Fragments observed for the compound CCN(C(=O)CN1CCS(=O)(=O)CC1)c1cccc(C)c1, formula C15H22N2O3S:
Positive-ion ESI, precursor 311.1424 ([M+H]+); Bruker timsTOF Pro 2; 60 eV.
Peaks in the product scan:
strong (>30%): 148.043 82.065
medium (5-30%): 83.072 120.012 104.017 150.040
weak (<5%): 118.033
CCS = 178.0
